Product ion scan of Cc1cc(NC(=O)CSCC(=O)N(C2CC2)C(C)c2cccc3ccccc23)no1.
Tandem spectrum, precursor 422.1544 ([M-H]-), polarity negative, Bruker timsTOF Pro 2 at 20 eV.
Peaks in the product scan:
 mass/charge  abundance %          Ion
--------------------------------------
     86.9915            8      C3H3OS-
     97.0413          100     C4H5N2O-
    126.0011            4     C5H4NOS-
    139.0490            8
    169.0076            9   C6H5N2O2S-
    211.0133            5
    211.0195           24
    422.1526           26 C23H24N3O3S-
